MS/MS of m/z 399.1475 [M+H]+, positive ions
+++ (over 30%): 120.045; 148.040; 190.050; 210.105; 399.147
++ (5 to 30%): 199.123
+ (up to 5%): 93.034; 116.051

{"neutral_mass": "398.1397", "candidate_formulas": "C15H22F4N4O2S (+0.7 ppm), C22H23ClN2O3 (+1.3 ppm), C12H23F5N4O3S (-2.2 ppm), C13H22N10OS2 (-4.3 ppm), C18H19FN8S (-8.8 ppm); 151 CHNOPSFCl formulas within 10 ppm", "formula": "C22H23ClN2O3", "fragments": "210.105 C12H17ClN+; 199.123 C13H15N2+; 190.050 C10H8NO3+; 148.040 C8H6NO2+; 120.045 C7H6NO+", "smiles": "c1cccc2c1OC(CC(=O)N1CCC(C)(c3cccc(Cl)c3)CC1)C(=O)N2", "instrument": "Bruker timsTOF Pro 2", "collision_energy": "20/40/60 eV combined", "ccs": "192.0"}
